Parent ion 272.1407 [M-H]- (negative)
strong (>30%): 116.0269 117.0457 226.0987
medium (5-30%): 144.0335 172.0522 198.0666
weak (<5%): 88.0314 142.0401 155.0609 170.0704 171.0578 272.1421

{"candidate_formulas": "C15H19N3O2 (+0.9 ppm), C10H20ClN7 (+4.0 ppm), C13H24NO3P (-5.1 ppm); 13 CHNOPSFCl formulas within 10 ppm", "formula": "C15H19N3O2", "fragments": "226.0987 C13H12N3O-, 172.0522 C9H6N3O-, 117.0457 C7H5N2-", "neutral_losses": "C2H6O (ethanol) to 226.0987", "smiles": "CCOC1CCCN(C(=O)c2n[nH]c3ccccc23)C1", "instrument": "Bruker timsTOF Pro 2", "collision_energy": "40 eV", "ccs": "166.7"}
